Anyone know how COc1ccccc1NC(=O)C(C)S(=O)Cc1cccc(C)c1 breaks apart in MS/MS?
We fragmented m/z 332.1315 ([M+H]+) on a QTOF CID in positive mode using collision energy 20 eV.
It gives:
+++ (above 30% of base peak): 105.070, 228.139. ++ (5-30%): 123.068, 136.076, 137.042, 178.087, 179.094, 332.131.
CCS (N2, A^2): 172.7
